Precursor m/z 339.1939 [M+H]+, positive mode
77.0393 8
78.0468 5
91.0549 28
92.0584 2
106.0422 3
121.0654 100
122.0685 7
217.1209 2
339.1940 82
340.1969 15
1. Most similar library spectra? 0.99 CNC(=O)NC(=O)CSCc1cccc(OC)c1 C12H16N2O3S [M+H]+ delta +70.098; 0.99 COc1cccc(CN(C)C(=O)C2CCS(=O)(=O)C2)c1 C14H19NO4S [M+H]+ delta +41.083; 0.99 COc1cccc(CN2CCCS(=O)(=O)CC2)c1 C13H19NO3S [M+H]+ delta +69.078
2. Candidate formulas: C16H27N4O2P (-1.6 ppm), C18H22N6O (+3.3 ppm), C22H26O3 (-4.6 ppm), C16H32Cl2N2O (-7.5 ppm); 34 CHNOPSFCl formulas within 10 ppm
3. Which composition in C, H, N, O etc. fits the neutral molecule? C18H22N6O
4. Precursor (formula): C18H23N6O+
5. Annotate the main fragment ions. 121.0654 C8H9O+, 91.0549 C7H7+, 78.0468 C6H6+, 77.0393 C6H5+
6. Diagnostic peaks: 91.0549 = benzyl/tropylium, 77.0393 = phenyl
7. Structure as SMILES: COc1cccc(CN2CCN(c3ccc4nncn4n3)C(C)C2)c1
8. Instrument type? Bruker timsTOF Pro 2
9. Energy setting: 20/40/60 eV combined
10. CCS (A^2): 189.2
